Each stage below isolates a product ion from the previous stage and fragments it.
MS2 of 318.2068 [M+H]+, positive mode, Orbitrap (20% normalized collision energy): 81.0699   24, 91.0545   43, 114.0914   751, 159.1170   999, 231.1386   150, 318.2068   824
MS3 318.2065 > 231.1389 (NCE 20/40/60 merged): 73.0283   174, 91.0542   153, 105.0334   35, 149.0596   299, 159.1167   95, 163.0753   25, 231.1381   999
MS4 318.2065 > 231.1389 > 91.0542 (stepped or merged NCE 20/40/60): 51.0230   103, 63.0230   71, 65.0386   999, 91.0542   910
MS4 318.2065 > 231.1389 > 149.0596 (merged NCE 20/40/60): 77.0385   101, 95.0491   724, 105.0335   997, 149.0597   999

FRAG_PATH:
C19H28NO3+ -(C4H9NO)-> C15H19O2+ -(C8H12O2)-> C7H7+
C19H28NO3+ -(C4H9NO)-> C15H19O2+ -(C6H10)-> C9H9O2+
Formula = C19H27NO3
Smiles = c1ccccc1C1(C(=O)OCCN2CCOCC2)CCCCC1
